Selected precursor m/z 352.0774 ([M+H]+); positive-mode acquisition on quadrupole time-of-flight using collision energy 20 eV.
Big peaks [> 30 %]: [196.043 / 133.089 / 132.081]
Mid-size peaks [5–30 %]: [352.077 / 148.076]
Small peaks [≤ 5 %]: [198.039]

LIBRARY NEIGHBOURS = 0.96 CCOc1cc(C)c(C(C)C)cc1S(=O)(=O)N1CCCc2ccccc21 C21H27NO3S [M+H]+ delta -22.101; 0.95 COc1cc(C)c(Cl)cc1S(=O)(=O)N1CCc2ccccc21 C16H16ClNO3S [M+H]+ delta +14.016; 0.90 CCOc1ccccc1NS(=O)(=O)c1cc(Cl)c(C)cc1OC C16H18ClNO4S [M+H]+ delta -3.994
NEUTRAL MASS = 351.0696
CANDIDATE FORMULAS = C17H18ClNO3S (+1.5 ppm), C11H14FN3O9 (-3.7 ppm), C10H21Cl2FN3O3P (+5.6 ppm), C9H23Cl2N5OS2 (-5.7 ppm); 111 CHNOPSFCl formulas within 10 ppm
FORMULA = C17H18ClNO3S
PRECURSOR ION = C17H19ClNO3S+
SMILES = S(=O)(=O)(c1cc(Cl)c(C)cc1OC)N1CCCc2ccccc21
